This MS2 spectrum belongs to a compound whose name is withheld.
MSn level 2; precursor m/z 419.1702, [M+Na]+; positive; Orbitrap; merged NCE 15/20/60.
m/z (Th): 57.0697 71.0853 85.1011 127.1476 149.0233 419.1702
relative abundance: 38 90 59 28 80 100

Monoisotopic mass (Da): 396.1798
Write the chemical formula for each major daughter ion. 149.0233 C8H5O3+, 85.1011 C6H13+, 71.0853 C5H11+, 57.0697 C4H9+
Best-fit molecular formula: C21H24N4O4
Give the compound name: ETHYL 1-{2-[6-(5-METHYL-1,3,4-OXADIAZOL-2-YL)-1H-INDOL-1-YL]ACETYL}PIPERIDINE-3-CARBOXYLATE
2D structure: CCOC(=O)C1CCCN(C(=O)Cn2ccc3ccc(-c4nnc(C)o4)cc32)C1
